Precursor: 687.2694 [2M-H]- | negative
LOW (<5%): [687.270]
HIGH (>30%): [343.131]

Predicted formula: C19H16N6O. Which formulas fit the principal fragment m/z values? 343.131 C19H15N6O-. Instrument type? Bruker timsTOF Pro 2. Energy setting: 20 eV. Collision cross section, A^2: 266.1.
